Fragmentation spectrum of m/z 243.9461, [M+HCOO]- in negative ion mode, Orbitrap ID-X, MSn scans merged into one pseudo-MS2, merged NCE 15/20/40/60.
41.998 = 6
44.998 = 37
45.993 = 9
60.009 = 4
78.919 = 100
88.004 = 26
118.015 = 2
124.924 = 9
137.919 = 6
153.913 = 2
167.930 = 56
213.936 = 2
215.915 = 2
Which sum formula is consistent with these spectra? C3H6BrNO4. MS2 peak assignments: 167.930 C2H3BrNO3-, 88.004 C2H2NO3-, 78.919 Br-, 45.993 NO2-, 41.998 CNO-. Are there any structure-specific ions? 78.919 = bromide. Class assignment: Organic nitro compounds. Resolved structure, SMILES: O=[N+]([O-])C(Br)(CO)CO. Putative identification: bronopol.
